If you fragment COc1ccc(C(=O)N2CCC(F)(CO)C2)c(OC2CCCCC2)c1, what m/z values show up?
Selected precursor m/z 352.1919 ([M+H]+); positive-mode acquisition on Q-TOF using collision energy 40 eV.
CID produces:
151.040:100 270.115:12 146.062:5 100.076:5 120.082:5 250.108:3
CCS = 187.8
